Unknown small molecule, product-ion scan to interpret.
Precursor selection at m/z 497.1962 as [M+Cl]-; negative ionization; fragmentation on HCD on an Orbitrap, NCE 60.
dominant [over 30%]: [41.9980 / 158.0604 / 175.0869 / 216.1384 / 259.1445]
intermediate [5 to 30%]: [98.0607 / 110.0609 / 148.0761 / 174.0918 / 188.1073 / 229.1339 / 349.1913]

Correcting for [M+Cl]-, the parent compound comes out at 497.1962 - 34.9694 = 462.2268 Da.
There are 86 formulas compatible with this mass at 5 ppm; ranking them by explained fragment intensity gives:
C26H30N4O4 +0.2 ppm, 100%
C16H28F2N10O4 +1.1 ppm, 100%
C19H30N10O2S -1.3 ppm, 100%
C21H31ClN8O2 +2.1 ppm, 100%
C20H31N8O3P +2.4 ppm, 100%
Tie-break: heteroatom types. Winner C26H30N4O4 (+0.2 ppm, RDBE 14); runner-up C16H28F2N10O4 needs more element kinds.
Annotated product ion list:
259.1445 C15H19N2O2-, loss of C11H11ClN2O2
216.1384 C14H18NO-, loss of C12H12ClN3O3
175.0869 C10H11N2O-, loss of C16H19ClN2O3
158.0604 C10H8NO-, loss of C16H22ClN3O3
41.9980 CNO-, loss of C25H30ClN3O3; cyanate
Parts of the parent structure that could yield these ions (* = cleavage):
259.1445 *NC(=O)C1CCCN(C(=O)c2cc(C)cc(C)c2)C1
216.1384 *C1CCCN(C(=O)c2cc(C)cc(C)c2)C1
Compound: Cc1cc(C)cc(C(=O)N2CCCC(C(=O)NCc3cccc(C4(C)NC(=O)NC4=O)c3)C2)c1; Formula: C26H30N4O4
FYI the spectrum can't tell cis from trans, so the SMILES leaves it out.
